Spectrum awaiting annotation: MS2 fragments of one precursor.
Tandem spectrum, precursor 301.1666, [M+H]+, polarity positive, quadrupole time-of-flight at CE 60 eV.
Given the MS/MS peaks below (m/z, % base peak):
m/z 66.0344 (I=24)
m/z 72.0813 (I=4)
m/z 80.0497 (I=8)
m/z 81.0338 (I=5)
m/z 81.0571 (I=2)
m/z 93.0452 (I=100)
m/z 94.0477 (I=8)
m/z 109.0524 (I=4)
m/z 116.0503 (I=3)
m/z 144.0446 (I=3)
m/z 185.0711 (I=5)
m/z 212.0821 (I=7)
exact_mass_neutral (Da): 300.1586. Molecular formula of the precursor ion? C16H21N4O2+. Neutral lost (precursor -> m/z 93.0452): C11H16N2O2. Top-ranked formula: C16H20N4O2. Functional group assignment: amide, tertiary amine, pyrrolidine, furan. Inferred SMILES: Cc1cnc(C(=O)NCC(c2ccco2)N2CCCC2)cn1.
